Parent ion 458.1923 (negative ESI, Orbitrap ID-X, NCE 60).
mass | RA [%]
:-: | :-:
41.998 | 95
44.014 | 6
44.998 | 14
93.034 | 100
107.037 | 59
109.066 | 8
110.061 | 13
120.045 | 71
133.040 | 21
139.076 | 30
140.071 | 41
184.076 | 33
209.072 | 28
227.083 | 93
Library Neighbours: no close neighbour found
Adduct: [M+HCOO]-
Candidate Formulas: C14H31N5O7S (-0.8 ppm), C22H27N3O5 (-2.4 ppm), C16H32ClN3O7 (+3.0 ppm); 48 CHNOPSFCl formulas within 5 ppm
Formula: C22H27N3O5
Fragments: 227.083 C13H11N2O2-, 93.034 C6H5O-, 41.998 CNO-
Groups: amide, alcohol, urea, benzene ring
Smiles: NC(=O)c1ccccc1Oc1ccc(NC(=O)NC(CCO)C2CCOCC2)cc1
